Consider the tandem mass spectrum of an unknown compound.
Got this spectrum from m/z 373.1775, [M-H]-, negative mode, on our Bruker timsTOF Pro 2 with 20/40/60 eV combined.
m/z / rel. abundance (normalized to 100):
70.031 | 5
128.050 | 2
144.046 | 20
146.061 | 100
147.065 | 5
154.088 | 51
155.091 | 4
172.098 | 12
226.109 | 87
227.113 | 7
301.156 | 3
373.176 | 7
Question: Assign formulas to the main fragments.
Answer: 226.109 C11H16NO4-; 172.098 C8H14NO3-; 154.088 C8H12NO2-; 146.061 C9H8NO-; 144.046 C9H6NO-
Question: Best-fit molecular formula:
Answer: C20H26N2O5
Question: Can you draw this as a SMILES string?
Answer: O=C(O)CCN(CC1CCCO1)C(=O)CCN1C(=O)CCc2ccccc21
Question: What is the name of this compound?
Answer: 3-[3-(2-oxo-1,2,3,4-tetrahydroquinolin-1-yl)-N-[(oxolan-2-yl)methyl]propanamido]propanoic acid
